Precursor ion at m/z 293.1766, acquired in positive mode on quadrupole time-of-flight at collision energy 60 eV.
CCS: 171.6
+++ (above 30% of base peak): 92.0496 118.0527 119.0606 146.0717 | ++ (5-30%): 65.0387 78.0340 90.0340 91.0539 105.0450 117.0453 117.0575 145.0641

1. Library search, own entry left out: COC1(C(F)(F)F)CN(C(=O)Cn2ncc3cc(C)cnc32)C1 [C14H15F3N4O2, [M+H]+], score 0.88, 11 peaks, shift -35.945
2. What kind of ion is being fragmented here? [M+H]+
3. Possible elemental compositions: C18H20N4 (+1.8 ppm), C12H22F2N4O2 (-6.0 ppm), C15H26F2OS (+7.1 ppm); 17 CHNOPSFCl formulas within 10 ppm
4. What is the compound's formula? C18H20N4
5. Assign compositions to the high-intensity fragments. 146.0717 C8H8N3+; 145.0641 C8H7N3+; 117.0575 C8H7N+; 117.0453 C7H5N2+; 92.0496 C6H6N+; 91.0539 C7H7+; 90.0340 C6H4N+; 65.0387 C5H5+
6. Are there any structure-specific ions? 91.0539 = benzyl/tropylium
7. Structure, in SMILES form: Cc1n[nH]c2ncc(CN3CCC(C)c4ccccc43)cc12
